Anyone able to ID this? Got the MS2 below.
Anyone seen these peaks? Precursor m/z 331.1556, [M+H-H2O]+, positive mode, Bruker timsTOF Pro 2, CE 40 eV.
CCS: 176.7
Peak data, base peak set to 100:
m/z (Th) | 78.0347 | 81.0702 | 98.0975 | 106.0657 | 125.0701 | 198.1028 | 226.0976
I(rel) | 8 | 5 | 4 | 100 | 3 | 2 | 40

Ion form [M+H-H2O]+; neutral M computed as 331.1556 + 17.0033 = 348.1589.
Filtering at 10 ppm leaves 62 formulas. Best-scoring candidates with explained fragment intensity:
C20H20N4O2 +0.8 ppm, 100%
C10H18F2N10O2 +1.9 ppm, 100%
C17H21FN4O3 -2.5 ppm, 100%
C18H25N2O3P -4.0 ppm, 100%
Result: C20H20N4O2 (+0.8 ppm, RDBE 13). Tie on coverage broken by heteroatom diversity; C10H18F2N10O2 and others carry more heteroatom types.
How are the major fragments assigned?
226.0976 C13H12N3O+, loss of C7H7N
125.0701 C6H9N2O+, loss of C14H10N2
106.0657 C7H8N+, loss of C13H11N3O
78.0347 C5H4N+, loss of C15H15N3O
Q: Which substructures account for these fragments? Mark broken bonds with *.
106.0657 *CCc1ccccn1
78.0347 *c1ccccn1
Best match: Cc1cc(=O)c(C(=O)Nc2ccccc2NCCc2ccccn2)c[nH]1 [C20H20N4O2]
